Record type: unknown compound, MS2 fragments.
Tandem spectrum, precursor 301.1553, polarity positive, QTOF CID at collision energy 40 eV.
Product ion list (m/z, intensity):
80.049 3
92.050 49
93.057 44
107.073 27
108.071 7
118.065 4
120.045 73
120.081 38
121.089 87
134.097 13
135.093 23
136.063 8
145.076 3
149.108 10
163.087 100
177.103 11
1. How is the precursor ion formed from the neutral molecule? [M+H]+
2. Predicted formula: C17H20N2O3
3. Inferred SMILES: COc1ccccc1OC(C)CNC(=O)c1cccnc1C
